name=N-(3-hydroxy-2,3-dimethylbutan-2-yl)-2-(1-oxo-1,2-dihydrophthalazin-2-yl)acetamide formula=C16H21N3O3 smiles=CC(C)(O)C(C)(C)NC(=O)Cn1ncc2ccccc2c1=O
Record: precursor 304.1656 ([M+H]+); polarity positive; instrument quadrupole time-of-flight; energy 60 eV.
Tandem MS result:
Mass: 77.039, 100.112, 102.034, 103.043, 104.027, 104.050, 129.045, 130.031, 131.038, 132.046, 159.057
abundance: 32, 3, 8, 6, 12, 48, 11, 4, 3, 100, 90
ion: C6H5+, C6H14N+, -, -, -, C7H6N+, C8H5N2+, C8H4NO+, -, -, C9H7N2O+
